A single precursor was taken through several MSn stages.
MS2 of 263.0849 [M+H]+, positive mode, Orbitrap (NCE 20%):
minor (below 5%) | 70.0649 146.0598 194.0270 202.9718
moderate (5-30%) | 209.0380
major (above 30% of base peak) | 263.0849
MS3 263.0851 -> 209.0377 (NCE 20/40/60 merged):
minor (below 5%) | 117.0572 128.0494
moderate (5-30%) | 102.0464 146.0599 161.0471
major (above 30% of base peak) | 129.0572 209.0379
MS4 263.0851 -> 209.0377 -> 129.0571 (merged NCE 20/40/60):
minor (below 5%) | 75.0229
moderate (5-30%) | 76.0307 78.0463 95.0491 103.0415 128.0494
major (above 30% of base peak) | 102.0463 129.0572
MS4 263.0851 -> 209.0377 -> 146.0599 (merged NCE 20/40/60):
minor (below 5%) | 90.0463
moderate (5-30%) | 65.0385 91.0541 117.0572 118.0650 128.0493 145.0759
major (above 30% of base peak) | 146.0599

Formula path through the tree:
C13H15N2O2S+ -(C4H6)-> C9H9N2O2S+ -(H2NO2S)-> C9H7N+
Question: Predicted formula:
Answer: C13H14N2O2S
Question: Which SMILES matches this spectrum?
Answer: c12ccc(S(=O)(=O)NCC3CC3)cc1cccn2
